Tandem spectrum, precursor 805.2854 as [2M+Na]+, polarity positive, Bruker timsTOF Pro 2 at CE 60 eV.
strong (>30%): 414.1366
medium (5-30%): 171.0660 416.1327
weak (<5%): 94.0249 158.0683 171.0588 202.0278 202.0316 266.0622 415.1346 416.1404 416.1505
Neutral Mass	391.1467
Formula	C21H21N5OS
Fragments	414.1366 C21H21N5NaOS+, 266.0622 C14H13NNaOS+
Rdbe	14
Groups	amide; thioether; benzene ring; pyrimidine
Smiles	CCN(C(=O)CSc1nnc2nc(C)cc(C)n12)c1cccc2ccccc12
